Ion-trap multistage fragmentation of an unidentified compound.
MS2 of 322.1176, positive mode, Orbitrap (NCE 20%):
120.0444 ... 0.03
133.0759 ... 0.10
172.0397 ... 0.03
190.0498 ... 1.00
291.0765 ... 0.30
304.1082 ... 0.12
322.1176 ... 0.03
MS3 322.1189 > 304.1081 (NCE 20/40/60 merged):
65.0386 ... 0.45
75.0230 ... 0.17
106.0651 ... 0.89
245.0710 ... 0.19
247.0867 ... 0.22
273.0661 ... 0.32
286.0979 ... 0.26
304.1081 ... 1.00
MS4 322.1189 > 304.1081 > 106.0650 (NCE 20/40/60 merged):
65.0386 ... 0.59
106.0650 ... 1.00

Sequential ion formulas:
C18H16N3O3+ -(H2O)-> C18H14N3O2+ -(C11H6N2O2)-> C7H8N+
adduct: [M+H]+
formula: C18H15N3O3
smiles: O=C(Nc1cccc(C(=O)NC)c1)c1cc2ccccc2[nH]c1=O
